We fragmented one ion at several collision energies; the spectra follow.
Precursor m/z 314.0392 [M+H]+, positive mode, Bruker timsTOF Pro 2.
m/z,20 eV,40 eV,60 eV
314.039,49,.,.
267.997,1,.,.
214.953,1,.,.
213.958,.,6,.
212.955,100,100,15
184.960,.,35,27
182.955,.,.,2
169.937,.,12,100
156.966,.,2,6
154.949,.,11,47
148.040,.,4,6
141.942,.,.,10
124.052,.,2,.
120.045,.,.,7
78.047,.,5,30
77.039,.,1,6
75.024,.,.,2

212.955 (C8H6BrO2+) rules the low-energy spectrum, and 169.937 (C6H3BrO+) rules the high-energy one.
Fragments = 212.955 C8H6BrO2+; 184.960 C7H6BrO+; 169.937 C6H3BrO+; 154.949 C6H4Br+; 141.942 C5H3Br+; 78.047 C6H6+
Formula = C13H16BrNO3
Smiles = CCOC1CN(C(=O)c2cc(OC)ccc2Br)C1
